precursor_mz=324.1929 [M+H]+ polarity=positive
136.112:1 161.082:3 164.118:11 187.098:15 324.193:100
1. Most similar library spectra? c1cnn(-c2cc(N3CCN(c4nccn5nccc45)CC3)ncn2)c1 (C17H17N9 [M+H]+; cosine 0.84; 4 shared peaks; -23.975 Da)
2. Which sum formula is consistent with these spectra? C17H21N7
3. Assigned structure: C1CN(c2nccn3nccc23)CCN1c1ncnc(C)c1CC
4. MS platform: Orbitrap ID-X
5. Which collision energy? NCE 20
